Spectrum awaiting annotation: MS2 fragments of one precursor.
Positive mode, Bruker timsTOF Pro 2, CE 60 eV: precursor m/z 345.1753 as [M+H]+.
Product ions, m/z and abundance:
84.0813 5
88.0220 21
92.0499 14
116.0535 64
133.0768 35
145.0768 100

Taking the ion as [M+H]+, the neutral mass is 345.1753 - 1.0073 = 344.1680 Da.
Formula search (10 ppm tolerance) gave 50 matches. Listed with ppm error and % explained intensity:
C15H25FN4O2S -0.6 ppm, 100%
C16H29N2O2PS -2.1 ppm, 100%
C18H24N4OS +2.7 ppm, 100%
C11H21FN10S +7.2 ppm, 100%
Fragment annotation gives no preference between C18H24N4OS and C11H21FN10S; C18H24N4OS is the formula (+2.7 ppm, RDBE 9).
What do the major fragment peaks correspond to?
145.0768 C9H9N2+, loss of C9H16N2OS
133.0768 C8H9N2+, loss of C10H16N2OS
116.0535 C5H10NS+, loss of C13H15N3O
92.0499 C6H6N+, loss of C12H19N3OS
88.0220 C3H6NS+, loss of C15H19N3O
84.0813 C5H10N+, loss of C13H15N3OS
Likely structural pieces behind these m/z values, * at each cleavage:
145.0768 *Cc1cnc2ccc(C)cn12
133.0768 *c1cnc2ccc(C)cn12
84.0813 *CN1CCCC1*
Note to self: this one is C1CN(C(=O)C2CCCN2Cc2cnc3ccc(C)cn23)CCS1, C18H24N4OS.
